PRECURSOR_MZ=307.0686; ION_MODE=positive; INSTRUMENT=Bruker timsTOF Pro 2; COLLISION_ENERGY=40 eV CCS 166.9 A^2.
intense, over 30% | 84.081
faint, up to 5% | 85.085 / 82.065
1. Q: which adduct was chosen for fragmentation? [M+H]+
2. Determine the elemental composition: C12H16ClFN2O2S
3. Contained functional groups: secondary amine, sulfonamide, benzene ring, piperidine, aryl fluoride, aryl chloride
4. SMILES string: Cc1cc(S(=O)(=O)NC2CCCNC2)c(Cl)cc1F
